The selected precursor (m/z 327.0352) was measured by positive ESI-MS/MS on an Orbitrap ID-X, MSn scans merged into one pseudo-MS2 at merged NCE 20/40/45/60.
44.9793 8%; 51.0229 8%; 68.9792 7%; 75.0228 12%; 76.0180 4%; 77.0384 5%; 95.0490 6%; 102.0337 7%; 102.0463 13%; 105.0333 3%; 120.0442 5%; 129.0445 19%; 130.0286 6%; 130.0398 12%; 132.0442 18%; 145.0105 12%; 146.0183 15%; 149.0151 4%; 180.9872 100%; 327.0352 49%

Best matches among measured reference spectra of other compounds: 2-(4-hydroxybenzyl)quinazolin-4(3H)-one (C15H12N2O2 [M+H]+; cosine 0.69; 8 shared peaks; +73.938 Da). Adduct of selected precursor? [M+H]+. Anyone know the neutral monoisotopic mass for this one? 326.0281. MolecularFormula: C17H11ClN2OS. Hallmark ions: 77.0384 = phenyl. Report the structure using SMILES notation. O=c1nc(Cc2csc3ccc(Cl)cc23)[nH]c2ccccc12.
